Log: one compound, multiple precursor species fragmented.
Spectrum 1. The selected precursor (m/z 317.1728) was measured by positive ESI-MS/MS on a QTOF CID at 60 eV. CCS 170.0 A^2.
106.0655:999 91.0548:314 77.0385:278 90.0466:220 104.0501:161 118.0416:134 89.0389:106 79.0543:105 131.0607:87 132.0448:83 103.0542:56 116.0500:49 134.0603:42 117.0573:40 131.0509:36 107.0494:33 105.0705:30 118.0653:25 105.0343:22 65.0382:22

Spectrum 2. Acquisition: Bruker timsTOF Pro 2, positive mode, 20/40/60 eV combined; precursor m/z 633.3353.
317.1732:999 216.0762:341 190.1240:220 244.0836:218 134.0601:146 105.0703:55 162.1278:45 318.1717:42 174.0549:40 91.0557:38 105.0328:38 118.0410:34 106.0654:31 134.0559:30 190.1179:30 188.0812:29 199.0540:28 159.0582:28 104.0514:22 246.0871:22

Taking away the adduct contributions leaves 316.1655 from 317.1728 as [M+H]+; 316.1640 from 633.3353 as [2M+H]+.
Elemental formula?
C15H20N6O2
Assign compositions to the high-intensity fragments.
from the [2M+H]+ precursor, 317.1732 C15H21N6O2+, 244.0836 C11H10N5O2+, 190.1240 C12H16NO+, 162.1278 C11H16N+, 134.0601 C8H8NO+
What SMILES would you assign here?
CCC(C)NC(=O)c1ccc(CNC(=O)Cn2cnnn2)cc1
Record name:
N-(butan-2-yl)-4-{[2-(1H-1,2,3,4-tetrazol-1-yl)acetamido]methyl}benzamide
